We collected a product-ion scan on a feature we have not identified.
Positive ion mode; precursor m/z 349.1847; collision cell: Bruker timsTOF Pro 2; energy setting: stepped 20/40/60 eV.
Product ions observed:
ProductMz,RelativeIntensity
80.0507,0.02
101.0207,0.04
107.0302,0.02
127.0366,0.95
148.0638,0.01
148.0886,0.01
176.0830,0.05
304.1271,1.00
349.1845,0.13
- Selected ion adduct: [M+H]+
- Molecular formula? C18H22F2N4O
- What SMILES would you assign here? CNc1cc(C(=O)N(CCN(C)C)Cc2ccc(F)c(F)c2)ccn1
